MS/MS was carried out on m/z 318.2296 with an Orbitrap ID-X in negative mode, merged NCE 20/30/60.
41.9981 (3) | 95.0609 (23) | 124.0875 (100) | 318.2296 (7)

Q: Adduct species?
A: [M-H]-
Q: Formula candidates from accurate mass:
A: C17H37NS2 (+0.4 ppm), C17H29N5O (-1.0 ppm), C16H33NO5 (+3.1 ppm), C14H30FN5O2 (-4.6 ppm)
Q: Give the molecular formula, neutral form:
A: C17H29N5O
Q: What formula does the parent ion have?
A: C17H28N5O-
Q: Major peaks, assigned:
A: 124.0875 C6H10N3-, 95.0609 C5H7N2-
Q: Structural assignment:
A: CCc1cc(CNC(=O)NC2CCN(C3CCCC3)CC2)[nH]n1
